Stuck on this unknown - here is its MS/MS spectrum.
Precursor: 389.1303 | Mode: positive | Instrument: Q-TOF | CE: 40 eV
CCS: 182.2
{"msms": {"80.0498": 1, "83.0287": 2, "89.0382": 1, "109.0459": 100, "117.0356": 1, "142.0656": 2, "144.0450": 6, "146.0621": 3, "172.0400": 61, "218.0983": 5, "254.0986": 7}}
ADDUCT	[M+H]+
FORMULA	C23H17FN2O3
GROUPS	amide; benzene ring; pyridine; aryl fluoride
SMILES	O=C(Nc1cccc(OCc2cccc(F)c2)c1)c1c[nH]c(=O)c2ccccc12
NAME	N-{3-[(3-fluorophenyl)methoxy]phenyl}-1-oxo-1,2-dihydroisoquinoline-4-carboxamide
